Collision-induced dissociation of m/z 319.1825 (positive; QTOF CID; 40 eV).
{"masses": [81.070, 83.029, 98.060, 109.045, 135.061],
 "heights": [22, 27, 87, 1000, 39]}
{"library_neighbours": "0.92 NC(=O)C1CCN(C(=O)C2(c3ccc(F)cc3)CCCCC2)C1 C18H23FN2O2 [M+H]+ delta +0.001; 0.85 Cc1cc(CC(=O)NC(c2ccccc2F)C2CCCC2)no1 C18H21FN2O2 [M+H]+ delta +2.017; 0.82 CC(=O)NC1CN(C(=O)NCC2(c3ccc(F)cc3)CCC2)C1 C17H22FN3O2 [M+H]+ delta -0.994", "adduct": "[M+H]+", "candidate_formulas": "C20H27ClO (+0.6 ppm), C18H23FN2O2 (+2.7 ppm), C18H26N2OS (-4.3 ppm); 26 CHNOPSFCl formulas within 10 ppm", "formula": "C18H23FN2O2", "name": "N-[cyclopentyl(4-fluorophenyl)methyl]-1-methyl-5-oxopyrrolidine-2-carboxamide", "smiles": "CN1C(=O)CCC1C(=O)NC(c1ccc(F)cc1)C1CCCC1"}
